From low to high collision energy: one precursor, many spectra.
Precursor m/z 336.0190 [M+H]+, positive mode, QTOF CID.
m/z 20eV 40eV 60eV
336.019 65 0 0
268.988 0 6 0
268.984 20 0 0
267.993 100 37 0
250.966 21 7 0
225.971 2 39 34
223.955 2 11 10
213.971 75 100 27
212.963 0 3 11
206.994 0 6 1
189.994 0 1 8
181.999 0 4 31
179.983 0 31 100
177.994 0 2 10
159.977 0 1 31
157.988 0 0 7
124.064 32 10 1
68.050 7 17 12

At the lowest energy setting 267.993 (C8H6ClF3N3S+) is the base peak; at the highest, 179.983 (C6H2ClF3N+) is.
formula	C12H9ClF3N3OS
name	3-chloro-2-{[(5-cyclopropyl-1,2,4-oxadiazol-3-yl)methyl]sulfanyl}-5-(trifluoromethyl)pyridine
smiles	FC(F)(F)c1cnc(SCc2noc(C3CC3)n2)c(Cl)c1
